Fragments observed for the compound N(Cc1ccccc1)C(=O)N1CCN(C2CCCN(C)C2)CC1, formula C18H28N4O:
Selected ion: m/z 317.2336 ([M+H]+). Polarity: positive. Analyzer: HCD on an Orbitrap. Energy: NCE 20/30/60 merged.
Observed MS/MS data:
- Minor, 0-5%: 55.054 [C4H7+], 96.080 [C6H10N+]
- Moderate, 5-30%: 70.065 [C4H8N+], 317.234 [C18H29N4O+]
- Major, 30-100%: 98.096 [C6H12N+], 184.181 [C10H22N3+]
